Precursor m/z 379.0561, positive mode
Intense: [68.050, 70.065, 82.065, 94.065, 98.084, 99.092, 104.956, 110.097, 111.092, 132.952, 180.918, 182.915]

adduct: [M+H]+
candidate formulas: C17H10ClF3N4O (-1.9 ppm), C12H22Cl2FN2O2PS (-3.3 ppm), C14H19ClN2O4S2 (+3.6 ppm), C9H16F6N2O3S2 (-4.8 ppm); 191 CHNOPSFCl formulas within 10 ppm
formula: C14H19ClN2O4S2
fragments: 180.918 C4H2ClO2S2+, 99.092 C5H11N2+, 82.065 C5H8N+
smiles: N1(S(=O)(=O)c2ccc(Cl)s2)CCCN(C(C(=O)O)C2CC2)CC1
instrument: Bruker timsTOF Pro 2
collision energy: 60 eV
ccs: 179.4
